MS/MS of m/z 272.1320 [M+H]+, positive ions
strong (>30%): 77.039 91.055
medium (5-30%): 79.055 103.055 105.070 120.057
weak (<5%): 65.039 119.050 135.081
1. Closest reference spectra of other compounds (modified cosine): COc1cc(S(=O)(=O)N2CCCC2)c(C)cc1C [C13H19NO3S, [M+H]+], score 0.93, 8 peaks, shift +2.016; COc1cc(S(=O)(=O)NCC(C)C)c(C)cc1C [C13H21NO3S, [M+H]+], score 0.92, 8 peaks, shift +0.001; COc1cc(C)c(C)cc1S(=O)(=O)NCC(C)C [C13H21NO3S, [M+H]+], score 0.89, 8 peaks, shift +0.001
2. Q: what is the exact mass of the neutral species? 271.1242
3. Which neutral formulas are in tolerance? C13H21NO3S (+1.9 ppm), C11H23F2NS2 (+2.7 ppm), C7H22N5O2PS (+5.7 ppm), C10H20ClF2N3O (-5.8 ppm); 15 CHNOPSFCl formulas within 10 ppm
4. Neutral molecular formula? C13H21NO3S
5. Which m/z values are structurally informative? 77.039 = phenyl
6. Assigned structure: CCN(CC)S(=O)(=O)c1cc(OC)c(C)cc1C
7. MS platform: Bruker timsTOF Pro 2
8. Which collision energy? 60 eV
9. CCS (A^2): 157.0
